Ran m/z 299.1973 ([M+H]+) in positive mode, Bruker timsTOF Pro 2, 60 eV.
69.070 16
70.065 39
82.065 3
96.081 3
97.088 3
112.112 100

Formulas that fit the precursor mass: C15H26N2O4 (+2.6 ppm), C8H23FN8O3 (+7.7 ppm), C15H27ClN4 (-8.1 ppm), C15H29ClF2O (+8.5 ppm); 16 CHNOPSFCl formulas within 10 ppm
What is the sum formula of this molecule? C15H26N2O4
Putative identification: 2-(methoxymethyl)-1-[2-(4-methylpiperidin-1-yl)acetyl]pyrrolidine-2-carboxylic acid
Resolved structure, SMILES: COCC1(C(=O)O)CCCN1C(=O)CN1CCC(C)CC1
